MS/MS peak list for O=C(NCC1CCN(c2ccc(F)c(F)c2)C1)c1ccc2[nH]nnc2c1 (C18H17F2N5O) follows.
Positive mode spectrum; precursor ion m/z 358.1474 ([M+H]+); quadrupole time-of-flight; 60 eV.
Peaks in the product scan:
ion 63.0229: 7 | ion 90.0339: 100 | ion 91.0181: 2 | ion 113.0200: 3 | ion 118.0292: 80 | ion 140.0308: 4 | ion 142.0472: 5 | ion 146.0355: 22
